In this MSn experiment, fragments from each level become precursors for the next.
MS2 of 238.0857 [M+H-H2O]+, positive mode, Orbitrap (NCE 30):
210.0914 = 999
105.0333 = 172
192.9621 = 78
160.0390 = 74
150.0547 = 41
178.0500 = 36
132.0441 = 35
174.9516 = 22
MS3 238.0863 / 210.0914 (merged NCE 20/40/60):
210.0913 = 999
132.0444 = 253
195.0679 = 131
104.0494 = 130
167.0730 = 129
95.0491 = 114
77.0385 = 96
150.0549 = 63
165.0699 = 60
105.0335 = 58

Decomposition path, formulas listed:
C15H12NO2+, minus CO gives C14H12NO+
Q: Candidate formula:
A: C15H13NO3
Q: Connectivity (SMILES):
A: Nc1c(CC(=O)O)cccc1C(=O)c1ccccc1
Q: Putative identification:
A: Amfenac
